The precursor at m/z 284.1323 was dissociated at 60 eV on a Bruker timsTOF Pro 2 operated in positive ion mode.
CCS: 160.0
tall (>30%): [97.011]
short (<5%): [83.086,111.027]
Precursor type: [M+H]+. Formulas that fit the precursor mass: C14H19ClFN3 (-0.5 ppm), C14H21NO3S (+2.9 ppm), C11H20ClF2N3O (-4.5 ppm), C9H22ClN5OS (+5.9 ppm); 19 CHNOPSFCl formulas within 10 ppm. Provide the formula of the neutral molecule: C14H21NO3S. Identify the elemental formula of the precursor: C14H22NO3S+. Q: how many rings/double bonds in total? 5. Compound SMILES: CC(C)(NC(=O)CCc1cccs1)C(C)(C)C(=O)O.
